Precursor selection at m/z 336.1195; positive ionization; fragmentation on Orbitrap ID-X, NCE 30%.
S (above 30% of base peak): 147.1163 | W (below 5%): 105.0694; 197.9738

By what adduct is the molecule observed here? [M+H]+. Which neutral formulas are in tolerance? C16H21N3OS2 (-1.1 ppm), C11H13F4N7O (+1.4 ppm), C10H18ClN7O4 (+4.0 ppm), C16H15F6N (+4.0 ppm); 35 CHNOPSFCl formulas within 5 ppm. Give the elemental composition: C16H21N3OS2. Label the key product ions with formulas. 147.1163 C11H15+. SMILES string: n1nc(SCc2ccc(C(C)(C)C)cc2)sc1NC(=O)CC.
